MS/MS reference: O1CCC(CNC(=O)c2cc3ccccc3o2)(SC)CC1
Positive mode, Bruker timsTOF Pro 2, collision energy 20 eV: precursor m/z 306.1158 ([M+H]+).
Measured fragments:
**LARGE [30-100%]** 97.0648; 145.0688; 228.1028; 258.1134
**MEDIUM [5-30%]** 145.0289; 162.0556; 240.1019
**SMALL [0-5%]** 115.0572
Collision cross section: 171.2
